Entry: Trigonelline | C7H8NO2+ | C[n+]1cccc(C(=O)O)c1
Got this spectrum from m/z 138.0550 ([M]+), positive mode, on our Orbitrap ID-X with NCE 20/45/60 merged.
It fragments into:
above 30% of base peak: m/z 138.0549 [C7H8NO2+]	94.0650 [C6H8N+]
5-30%: m/z 110.0599 [C6H8NO+]	65.0384	96.0442 [C5H6NO+]	53.0385	92.0493 [C6H6N+]	86.0034	93.0572 [C6H7N+]
below 5%: m/z 79.0415 [C5H5N+]	78.0337 [C5H4N+]	67.0541	42.0338
